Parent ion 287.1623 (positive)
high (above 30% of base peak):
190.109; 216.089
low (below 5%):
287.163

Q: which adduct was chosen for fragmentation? [M+H]+
Predicted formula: C14H18N6O
Assigned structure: Cc1cc(C)nc(-n2nccc2NC(=O)NC2CC2C)n1
Instrument: Bruker timsTOF Pro 2
Energy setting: 20 eV
CCS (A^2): 167.3
